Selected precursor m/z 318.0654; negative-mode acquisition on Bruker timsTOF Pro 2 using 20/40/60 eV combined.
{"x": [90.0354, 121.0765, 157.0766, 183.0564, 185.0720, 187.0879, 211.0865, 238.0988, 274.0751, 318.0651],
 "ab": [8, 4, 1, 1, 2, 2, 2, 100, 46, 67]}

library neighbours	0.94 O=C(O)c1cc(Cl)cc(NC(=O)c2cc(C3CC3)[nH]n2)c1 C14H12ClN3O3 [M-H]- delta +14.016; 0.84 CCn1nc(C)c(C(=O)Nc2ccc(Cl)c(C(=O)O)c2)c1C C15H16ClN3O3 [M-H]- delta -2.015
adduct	[M-H]-
candidate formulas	C15H14ClN3O3 (+1.0 ppm), C11H18ClF3NO2P (+3.4 ppm), C7H19FN5O2PS2 (+7.8 ppm); 68 CHNOPSFCl formulas within 10 ppm
formula	C15H14ClN3O3
groups	carboxylic acid; amide; benzene ring; pyrazole; aryl chloride
smiles	O=C(O)c1cc(Cl)cc(NC(=O)c2n[nH]c3c2CCCC3)c1
name	3-chloro-5-(4,5,6,7-tetrahydro-1H-indazole-3-amido)benzoic acid
